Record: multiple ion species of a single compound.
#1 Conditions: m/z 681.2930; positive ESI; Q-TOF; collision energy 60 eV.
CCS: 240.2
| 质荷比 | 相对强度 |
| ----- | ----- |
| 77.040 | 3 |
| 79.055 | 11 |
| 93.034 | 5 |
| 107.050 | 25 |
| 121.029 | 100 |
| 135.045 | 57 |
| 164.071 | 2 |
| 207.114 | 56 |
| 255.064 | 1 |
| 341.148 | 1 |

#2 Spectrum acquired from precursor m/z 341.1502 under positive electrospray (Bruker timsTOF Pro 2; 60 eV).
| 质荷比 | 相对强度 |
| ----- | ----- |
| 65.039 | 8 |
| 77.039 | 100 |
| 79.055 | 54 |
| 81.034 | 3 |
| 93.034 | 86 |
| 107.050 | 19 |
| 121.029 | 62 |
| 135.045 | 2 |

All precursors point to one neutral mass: 340.1429 from 681.2930 as [2M+H]+, 340.1429 from 341.1502 as [M+H]+.
1. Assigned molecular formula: C19H20N2O4
2. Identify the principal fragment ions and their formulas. from the [2M+H]+ precursor, 207.114 C11H15N2O2+, 135.045 C8H7O2+, 121.029 C7H5O2+, 107.050 C7H7O+, 79.055 C6H7+
3. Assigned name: 3-{4-[2-(furan-2-yl)cyclopropanecarbonyl]piperazine-1-carbonyl}phenol
4. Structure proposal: O=C(c1cccc(O)c1)N1CCN(C(=O)C2CC2c2ccco2)CC1
